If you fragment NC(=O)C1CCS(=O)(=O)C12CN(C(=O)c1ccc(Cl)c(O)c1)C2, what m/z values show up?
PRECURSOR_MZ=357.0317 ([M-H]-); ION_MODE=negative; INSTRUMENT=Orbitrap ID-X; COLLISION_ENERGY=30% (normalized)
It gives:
41.9981  4 = CNO-
63.9619  5 = O2S-
64.9697  4 = HO2S-
122.0605  16 = C7H8NO-
170.0007  100 = C7H5ClNO2-
250.0632  5 = C13H13ClNO2-
291.0534  4 = C14H12ClN2O3-
293.0692  6 = C14H14ClN2O3-
